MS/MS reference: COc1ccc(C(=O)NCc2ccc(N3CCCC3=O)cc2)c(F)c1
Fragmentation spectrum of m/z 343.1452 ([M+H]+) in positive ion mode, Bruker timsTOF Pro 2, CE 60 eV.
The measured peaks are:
productMz:69.034 | h:0.11 / productMz:77.039 | h:0.04 / productMz:79.055 | h:0.03 / productMz:91.055 | h:0.08 / productMz:95.029 | h:0.04 / productMz:106.066 | h:1.00 / productMz:110.017 | h:0.07 / productMz:118.066 | h:0.16 / productMz:119.073 | h:0.18 / productMz:129.070 | h:0.04 / productMz:131.086 | h:0.16 / productMz:144.082 | h:0.14 / productMz:146.097 | h:0.11 / productMz:153.035 | h:0.18 / productMz:162.092 | h:0.17 / productMz:174.091 | h:0.53
